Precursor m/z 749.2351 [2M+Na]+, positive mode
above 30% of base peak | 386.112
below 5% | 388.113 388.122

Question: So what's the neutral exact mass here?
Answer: 363.1219
Question: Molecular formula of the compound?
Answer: C20H17N3O4
Question: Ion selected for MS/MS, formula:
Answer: C40H34N6NaO8+
Question: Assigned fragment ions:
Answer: 386.112 C20H17N3NaO4+
Question: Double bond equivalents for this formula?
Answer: 14
Question: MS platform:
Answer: Bruker timsTOF Pro 2
Question: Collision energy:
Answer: 20 eV
Question: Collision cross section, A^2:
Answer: 249.2
